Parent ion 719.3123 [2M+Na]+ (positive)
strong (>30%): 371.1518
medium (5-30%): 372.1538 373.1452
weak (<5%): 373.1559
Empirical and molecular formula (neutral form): C17H24N4O2S
MS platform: Bruker timsTOF Pro 2
CE: 20 eV
CCS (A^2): 256.8
